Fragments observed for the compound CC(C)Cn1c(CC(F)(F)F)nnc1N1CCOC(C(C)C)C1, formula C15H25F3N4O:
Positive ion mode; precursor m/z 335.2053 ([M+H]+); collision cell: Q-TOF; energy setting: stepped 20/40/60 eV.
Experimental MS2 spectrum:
130.0218 3
159.0484 10
173.0640 17
179.0544 15 (C5H6F3N4+)
193.0700 21 (C6H8F3N4+)
211.0806 5
223.0807 28 (C7H10F3N4O+)
279.1433 17 (C11H18F3N4O+)
335.2066 100 (C15H26F3N4O+)
CCS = 176.0
